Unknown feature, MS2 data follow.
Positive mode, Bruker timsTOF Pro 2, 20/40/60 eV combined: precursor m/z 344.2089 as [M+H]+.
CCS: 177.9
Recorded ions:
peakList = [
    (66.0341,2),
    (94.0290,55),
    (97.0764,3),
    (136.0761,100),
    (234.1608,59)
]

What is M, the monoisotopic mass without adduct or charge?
343.2008
Assign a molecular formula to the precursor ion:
C18H26N5O2+
What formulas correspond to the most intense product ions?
234.1608 C13H20N3O+, 136.0761 C8H10NO+, 97.0764 C5H9N2+, 94.0290 C5H4NO+
What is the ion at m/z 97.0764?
C5H9N2+
Which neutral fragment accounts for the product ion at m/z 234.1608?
C5H6N2O
Formula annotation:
C18H25N5O2
Index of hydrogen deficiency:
9
What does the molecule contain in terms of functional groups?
amide; tertiary amine; piperazine
SMILES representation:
CC(C)n1cccc1C(=O)N1CCN(C)C(c2nc(C3CC3)no2)C1
